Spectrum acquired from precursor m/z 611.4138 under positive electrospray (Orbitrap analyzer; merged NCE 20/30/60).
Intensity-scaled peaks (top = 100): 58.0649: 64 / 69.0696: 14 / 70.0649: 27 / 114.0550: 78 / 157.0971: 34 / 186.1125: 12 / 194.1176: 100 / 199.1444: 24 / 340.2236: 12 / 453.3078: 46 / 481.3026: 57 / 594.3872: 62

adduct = [M+NH4]+
candidate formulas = C39H51N3S (-0.7 ppm), C30H51N5O7 (+1.9 ppm), C35H54ClF2NO2 (-1.9 ppm), C28H48FN9O4 (-2.3 ppm), C27H55N5O7S (-3.8 ppm); 83 CHNOPSFCl formulas within 5 ppm
formula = C30H51N5O7
fragments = 594.3872 C30H52N5O7+, 70.0649 C4H8N+
class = Peptidomimetics / Depsipeptides
name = Destruxin B
smiles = CCC(C)C1NC(=O)C2CCCN2C(=O)C(CC(C)C)OC(=O)CCNC(=O)C(C)N(C)C(=O)C(C(C)C)N(C)C1=O
